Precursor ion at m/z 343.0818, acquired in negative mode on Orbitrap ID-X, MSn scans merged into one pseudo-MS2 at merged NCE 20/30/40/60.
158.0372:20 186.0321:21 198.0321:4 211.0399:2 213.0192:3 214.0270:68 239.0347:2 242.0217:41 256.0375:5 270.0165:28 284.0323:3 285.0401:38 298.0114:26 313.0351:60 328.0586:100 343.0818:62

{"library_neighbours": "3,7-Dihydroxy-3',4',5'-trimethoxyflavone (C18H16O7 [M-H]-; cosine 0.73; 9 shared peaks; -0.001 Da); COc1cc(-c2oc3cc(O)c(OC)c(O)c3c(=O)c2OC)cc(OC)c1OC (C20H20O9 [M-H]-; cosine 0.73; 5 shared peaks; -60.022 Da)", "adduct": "[M-H]-", "candidate_formulas": "C12H23ClFN2O2PS (+0.1 ppm), C13H17ClN4O5 (+1.0 ppm), C18H16O7 (-1.5 ppm), C13H16F4O6 (+2.3 ppm), C13H19F3O5S (-4.2 ppm); 53 CHNOPSFCl formulas within 5 ppm", "formula": "C18H16O7", "fragments": "328.0586 C17H12O7-, 313.0351 C16H9O7-, 285.0401 C15H9O6-, 284.0323 C15H8O6-, 158.0372 C10H6O2-", "class": "Benzenoids > Anthracenes", "np_class": "Polyketides > Polycyclic aromatic polyketides", "smiles": "COc1cc2c(c(O)c1OC)C(=O)c1c(cc(C)c(O)c1OC)C2=O", "name": "Obtusin"}
